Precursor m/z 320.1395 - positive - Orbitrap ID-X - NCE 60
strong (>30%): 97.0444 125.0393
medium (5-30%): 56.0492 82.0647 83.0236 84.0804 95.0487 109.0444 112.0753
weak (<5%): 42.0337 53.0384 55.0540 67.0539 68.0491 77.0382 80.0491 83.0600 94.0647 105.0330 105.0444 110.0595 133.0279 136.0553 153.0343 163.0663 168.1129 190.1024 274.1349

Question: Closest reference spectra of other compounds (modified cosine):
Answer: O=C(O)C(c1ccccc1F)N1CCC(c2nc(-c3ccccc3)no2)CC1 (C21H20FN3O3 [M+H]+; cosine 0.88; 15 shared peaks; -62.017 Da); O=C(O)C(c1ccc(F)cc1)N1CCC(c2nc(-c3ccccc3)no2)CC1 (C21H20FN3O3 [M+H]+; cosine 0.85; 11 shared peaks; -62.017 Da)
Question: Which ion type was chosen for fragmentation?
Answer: [M+H]+
Question: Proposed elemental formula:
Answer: C16H18FN3O3
Question: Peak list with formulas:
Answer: 125.0393 C7H6FO+, 97.0444 C6H6F+, 82.0647 C5H8N+
Question: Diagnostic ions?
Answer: 109.0444 = fluorobenzyl; 84.0804 = tetrahydropyridinium (piperidine type); 77.0382 = phenyl
Question: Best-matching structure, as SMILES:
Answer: Cc1noc(C2CCN(C(C(=O)O)c3ccccc3F)CC2)n1
